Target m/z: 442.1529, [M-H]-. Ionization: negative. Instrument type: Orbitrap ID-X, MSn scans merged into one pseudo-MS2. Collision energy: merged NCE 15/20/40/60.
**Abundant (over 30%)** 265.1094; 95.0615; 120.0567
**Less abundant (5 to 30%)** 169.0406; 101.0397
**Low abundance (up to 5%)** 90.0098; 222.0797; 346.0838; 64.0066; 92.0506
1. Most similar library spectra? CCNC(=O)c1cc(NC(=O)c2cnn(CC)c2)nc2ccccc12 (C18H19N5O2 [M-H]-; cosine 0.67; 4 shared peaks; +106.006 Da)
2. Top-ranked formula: C24H21N5O4
3. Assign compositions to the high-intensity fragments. 265.1094 C15H13N4O-, 169.0406 C10H5N2O-, 95.0615 C5H7N2-
4. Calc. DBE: 17
5. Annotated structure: Cc1cc(C)n(-c2nc(-c3ccccc3)cc(=O)n2CC(=O)Nc2ccc3c(c2)OCO3)n1
